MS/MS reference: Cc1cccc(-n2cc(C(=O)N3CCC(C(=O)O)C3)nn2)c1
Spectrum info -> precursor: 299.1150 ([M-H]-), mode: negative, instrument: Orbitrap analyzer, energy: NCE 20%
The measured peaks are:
LARGE (>30%): 114.0563 [C5H8NO2-]	227.1198	173.0725	299.1165 [C15H15N4O3-]
MEDIUM (5-30%): 271.1100	253.0993	130.0665	112.0407 [C5H6NO2-]
